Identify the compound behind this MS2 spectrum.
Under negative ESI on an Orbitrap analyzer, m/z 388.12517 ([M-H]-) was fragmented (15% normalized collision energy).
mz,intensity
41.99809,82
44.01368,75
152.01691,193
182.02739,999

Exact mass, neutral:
389.1322
Assign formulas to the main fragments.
182.02739 C8H8NO2S-; 152.01691 C7H6NOS-; 44.01368 CH2NO-; 41.99809 CNO-
Fragment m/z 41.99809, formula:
CNO-
Any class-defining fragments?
41.99809 = cyanate
Which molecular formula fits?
C18H20FN5O2S
Which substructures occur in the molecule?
alcohol, urea, benzene ring, thiophene, aryl fluoride
Compound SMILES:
C(c1ccccc1F)n1nnc(NC(=O)NC(CCO)c2cccs2)c1C
